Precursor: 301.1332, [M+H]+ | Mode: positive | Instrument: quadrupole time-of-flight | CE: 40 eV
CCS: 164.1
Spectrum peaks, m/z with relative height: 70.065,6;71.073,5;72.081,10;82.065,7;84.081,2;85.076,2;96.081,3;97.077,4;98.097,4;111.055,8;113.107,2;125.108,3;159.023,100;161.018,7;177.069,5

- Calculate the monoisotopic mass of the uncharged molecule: 300.1256
- Parent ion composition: C12H21N4O3S+
- Product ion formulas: 159.023 C5H7N2O2S+, 111.055 C5H7N2O+, 72.081 C4H10N+
- The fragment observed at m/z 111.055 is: C5H7N2O+
- Identify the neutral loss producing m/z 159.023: C7H14N2O
- What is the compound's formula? C12H20N4O3S
- Note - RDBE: 5
- Detected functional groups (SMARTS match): lactam, sulfonamide, pyrazole
- Which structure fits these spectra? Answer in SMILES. CCC1C(=O)NCCCN1S(=O)(=O)c1c(C)n[nH]c1C
